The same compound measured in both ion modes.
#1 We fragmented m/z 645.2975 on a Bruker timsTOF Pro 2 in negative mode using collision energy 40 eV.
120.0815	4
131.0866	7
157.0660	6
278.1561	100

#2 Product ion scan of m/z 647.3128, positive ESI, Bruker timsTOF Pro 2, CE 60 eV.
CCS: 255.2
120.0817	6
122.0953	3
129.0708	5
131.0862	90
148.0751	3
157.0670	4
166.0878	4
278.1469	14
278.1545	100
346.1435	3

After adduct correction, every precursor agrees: 323.1524 from 645.2975 as [2M-H]-; 323.1528 from 647.3128 as [2M+H]+.
{"formula": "C20H21NO3", "fragments": "from the [2M+H]+ precursor, 278.1545 C19H20NO+; 157.0670 C11H9O+; 131.0862 C10H11+; 129.0708 C10H9+; 120.0817 C8H10N+", "smiles": "CC(C(=O)O)c1cccc(NC(=O)Cc2ccc3c(c2)CCC3)c1", "name": "2-{3-[2-(2,3-dihydro-1H-inden-5-yl)acetamido]phenyl}propanoic acid"}
